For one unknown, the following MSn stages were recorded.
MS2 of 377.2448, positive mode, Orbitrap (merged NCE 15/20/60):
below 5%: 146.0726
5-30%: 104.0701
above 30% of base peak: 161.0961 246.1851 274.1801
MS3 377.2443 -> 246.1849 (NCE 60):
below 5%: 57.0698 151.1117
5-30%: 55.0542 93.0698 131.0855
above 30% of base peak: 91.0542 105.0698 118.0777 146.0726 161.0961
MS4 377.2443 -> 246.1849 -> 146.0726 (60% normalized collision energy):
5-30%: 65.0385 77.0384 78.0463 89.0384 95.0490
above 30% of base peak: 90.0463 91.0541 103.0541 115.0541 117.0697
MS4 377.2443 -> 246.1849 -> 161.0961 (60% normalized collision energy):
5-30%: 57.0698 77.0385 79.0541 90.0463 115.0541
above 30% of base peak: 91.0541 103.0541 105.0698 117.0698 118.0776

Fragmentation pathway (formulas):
C21H33N2O4+ -(C5H9NO3)-> C16H24NO+ -(C6H14N)-> C10H10O+
C21H33N2O4+ -(C5H9NO3)-> C16H24NO+ -(C5H11N)-> C11H13O+
1. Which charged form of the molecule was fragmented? [M+H]+
2. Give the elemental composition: C21H32N2O4
3. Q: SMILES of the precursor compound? COC(=O)CCNC(=O)C(CC(C)C)NC(=O)c1ccc(C(C)(C)C)cc1
